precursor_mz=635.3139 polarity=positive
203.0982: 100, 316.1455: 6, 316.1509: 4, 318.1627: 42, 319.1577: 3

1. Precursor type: [2M+H]+
2. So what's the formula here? C17H20FN3O2
3. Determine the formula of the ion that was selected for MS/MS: C34H41F2N6O4+
4. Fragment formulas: 316.1455 C17H19FN3O2+, 203.0982 C12H12FN2+
5. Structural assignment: Cc1cnn(-c2ccc(C(C)NC(=O)C3CCCO3)cc2F)c1
6. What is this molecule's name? N-{1-[3-fluoro-4-(4-methyl-1H-pyrazol-1-yl)phenyl]ethyl}oxolane-2-carboxamide
7. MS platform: Bruker timsTOF Pro 2
8. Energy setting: 40 eV
9. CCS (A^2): 248.1
